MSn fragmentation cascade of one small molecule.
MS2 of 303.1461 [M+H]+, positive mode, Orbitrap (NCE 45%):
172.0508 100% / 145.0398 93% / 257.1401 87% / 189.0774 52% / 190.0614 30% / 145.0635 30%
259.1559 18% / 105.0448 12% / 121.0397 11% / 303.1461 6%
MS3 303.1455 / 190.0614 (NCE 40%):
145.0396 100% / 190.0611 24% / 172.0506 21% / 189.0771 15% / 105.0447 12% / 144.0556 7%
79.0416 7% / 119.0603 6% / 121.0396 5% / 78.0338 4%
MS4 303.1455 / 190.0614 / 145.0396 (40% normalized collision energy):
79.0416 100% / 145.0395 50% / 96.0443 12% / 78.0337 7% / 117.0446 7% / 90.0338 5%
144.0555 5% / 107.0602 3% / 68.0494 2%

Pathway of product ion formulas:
C15H19N4O3+, minus C6H11NO gives C9H8N3O2+, minus CH3NO gives C8H5N2O+
So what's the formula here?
C15H18N4O3
Resolved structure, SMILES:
CCC(C)C(NC(=O)c1cnn(-c2cccnc2)c1)C(=O)O
